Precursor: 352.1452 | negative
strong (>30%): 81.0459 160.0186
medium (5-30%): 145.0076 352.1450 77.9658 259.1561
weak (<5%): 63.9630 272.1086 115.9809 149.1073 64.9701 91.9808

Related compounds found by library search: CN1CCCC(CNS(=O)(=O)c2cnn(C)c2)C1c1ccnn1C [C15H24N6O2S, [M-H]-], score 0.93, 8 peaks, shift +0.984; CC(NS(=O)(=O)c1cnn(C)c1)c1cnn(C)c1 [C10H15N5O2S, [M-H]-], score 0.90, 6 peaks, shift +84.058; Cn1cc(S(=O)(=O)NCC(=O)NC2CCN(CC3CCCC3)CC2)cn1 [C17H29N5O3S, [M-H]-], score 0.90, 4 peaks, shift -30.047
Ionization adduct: [M-H]-
Deduce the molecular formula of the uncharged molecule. C15H23N5O3S
Fragment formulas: 160.0186 C4H6N3O2S-, 145.0076 C4H5N2O2S-, 81.0459 C4H5N2-
What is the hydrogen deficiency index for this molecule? 7
Best-matching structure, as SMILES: Cc1nn(C)c(C)c1C1OCCC1CNS(=O)(=O)c1cnn(C)c1
Instrument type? Bruker timsTOF Pro 2
CE: 40 eV
Collision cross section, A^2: 185.6
